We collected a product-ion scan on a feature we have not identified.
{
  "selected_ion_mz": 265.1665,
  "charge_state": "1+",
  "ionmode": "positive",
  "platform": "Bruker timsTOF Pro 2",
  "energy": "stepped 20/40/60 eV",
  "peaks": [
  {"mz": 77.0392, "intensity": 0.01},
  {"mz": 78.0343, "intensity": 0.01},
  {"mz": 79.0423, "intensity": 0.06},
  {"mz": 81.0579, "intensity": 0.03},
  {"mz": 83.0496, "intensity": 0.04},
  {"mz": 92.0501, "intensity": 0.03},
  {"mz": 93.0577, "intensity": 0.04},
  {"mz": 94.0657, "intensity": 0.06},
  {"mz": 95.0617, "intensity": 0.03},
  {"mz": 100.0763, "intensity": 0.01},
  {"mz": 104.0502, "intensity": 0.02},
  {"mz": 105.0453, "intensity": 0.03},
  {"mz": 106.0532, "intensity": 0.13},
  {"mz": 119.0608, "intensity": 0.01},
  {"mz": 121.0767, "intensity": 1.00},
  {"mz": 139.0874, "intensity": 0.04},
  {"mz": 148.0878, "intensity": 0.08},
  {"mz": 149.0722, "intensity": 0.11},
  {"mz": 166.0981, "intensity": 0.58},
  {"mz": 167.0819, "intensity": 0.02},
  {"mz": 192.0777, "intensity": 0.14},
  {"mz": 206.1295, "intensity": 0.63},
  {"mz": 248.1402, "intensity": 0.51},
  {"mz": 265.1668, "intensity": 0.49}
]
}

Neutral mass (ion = [M+H]+): 265.1665 - 1.0073 = 264.1592 Da.
Accurate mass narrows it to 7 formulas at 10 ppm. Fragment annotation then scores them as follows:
C10H21FN4O3 -2.1 ppm, 6%
C13H20N4O2 +2.3 ppm, 99%
C11H25N2O3P -4.0 ppm, 4%
C8H21ClN8 +5.5 ppm, 22%
C12H24O6 +7.3 ppm, 0%
Consensus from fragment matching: C13H20N4O2 (+2.3 ppm error, RDBE 6).
Sub-formulas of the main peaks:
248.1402 C13H18N3O2+, loss of ammonia (H3N)
206.1295 C11H16N3O+, loss of C2H5NO
166.0981 C8H12N3O+, loss of C5H9NO
149.0722 C8H9N2O+, loss of C5H12N2O
148.0878 C8H10N3+, loss of C5H11NO2
121.0767 C7H9N2+, loss of C6H12N2O2
106.0532 C6H6N2+, loss of C7H15N2O2
83.0496 C5H7O+, loss of C8H14N4O
79.0423 C5H5N+, loss of C8H16N3O2
Our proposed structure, CC(C)(CC(N)=O)NC(=O)c1cc(N(C)C)ccn1, matches the formula C13H20N4O2.
